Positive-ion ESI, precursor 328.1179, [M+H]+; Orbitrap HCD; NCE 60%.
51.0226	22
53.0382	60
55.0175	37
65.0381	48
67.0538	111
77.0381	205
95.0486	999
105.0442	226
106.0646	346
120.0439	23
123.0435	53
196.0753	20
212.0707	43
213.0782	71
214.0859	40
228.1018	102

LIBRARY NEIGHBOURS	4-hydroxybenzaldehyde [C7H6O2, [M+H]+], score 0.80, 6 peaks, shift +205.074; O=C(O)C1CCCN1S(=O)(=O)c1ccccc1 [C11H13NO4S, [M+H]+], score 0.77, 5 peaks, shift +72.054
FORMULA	C18H17NO5
FRAGMENTS	228.1018 C14H14NO2+; 106.0646 C7H8N+; 95.0486 C6H7O+; 77.0381 C6H5+; 67.0538 C5H7+
DIAGNOSTIC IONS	77.0381 = phenyl
SMILES	c1(OC)ccccc1Oc1ccc(N2CC(C(=O)O)CC2=O)cc1
NAME	1-[4-(2-methoxyphenoxy)phenyl]-5-oxopyrrolidine-3-carboxylic acid
